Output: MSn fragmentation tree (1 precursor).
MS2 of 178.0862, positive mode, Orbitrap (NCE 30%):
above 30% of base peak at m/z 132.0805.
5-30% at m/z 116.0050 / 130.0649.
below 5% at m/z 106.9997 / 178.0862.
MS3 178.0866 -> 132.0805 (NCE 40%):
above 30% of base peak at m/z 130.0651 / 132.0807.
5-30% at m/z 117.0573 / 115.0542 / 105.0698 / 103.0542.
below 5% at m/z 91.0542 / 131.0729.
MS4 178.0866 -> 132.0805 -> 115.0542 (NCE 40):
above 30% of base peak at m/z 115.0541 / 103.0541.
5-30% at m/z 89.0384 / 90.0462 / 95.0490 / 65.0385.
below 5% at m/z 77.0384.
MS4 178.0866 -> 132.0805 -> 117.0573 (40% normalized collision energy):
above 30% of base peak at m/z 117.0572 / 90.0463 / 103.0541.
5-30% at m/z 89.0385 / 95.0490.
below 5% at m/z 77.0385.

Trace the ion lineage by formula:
C10H12NO2+ -(CH2O2)-> C9H10N+ -(H3N)-> C9H7+
C10H12NO2+ -(CH2O2)-> C9H10N+ -(CH3)-> C8H7N+
- Anyone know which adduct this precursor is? [M+H]+
- Elemental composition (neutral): C10H11NO2
- Molecule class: Tetrahydroisoquinolines
- Please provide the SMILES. O=C(O)C1Cc2ccccc2CN1
